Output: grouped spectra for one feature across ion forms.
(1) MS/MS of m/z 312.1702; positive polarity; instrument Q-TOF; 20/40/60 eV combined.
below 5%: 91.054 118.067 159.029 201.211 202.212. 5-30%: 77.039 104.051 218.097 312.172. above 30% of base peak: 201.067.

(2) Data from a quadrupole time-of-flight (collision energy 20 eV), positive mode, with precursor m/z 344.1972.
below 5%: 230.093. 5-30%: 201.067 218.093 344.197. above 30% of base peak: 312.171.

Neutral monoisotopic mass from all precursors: 343.1891 from 312.1702 as [M+H-CH3OH]+, 343.1899 from 344.1972 as [M+H]+.
Formula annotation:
C19H25N3O3
Annotate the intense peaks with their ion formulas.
from the [M+H]+ precursor, 312.171 C18H22N3O2+; 230.093 C12H12N3O2+; 218.093 C11H12N3O2+; 201.067 C11H9N2O2+
Report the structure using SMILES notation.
COc1cn(-c2ccccc2)nc1C(=O)N1CCCC(C)(OC)CC1
Any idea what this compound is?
4-methoxy-1-(4-methoxy-1-phenyl-1H-pyrazole-3-carbonyl)-4-methylazepane
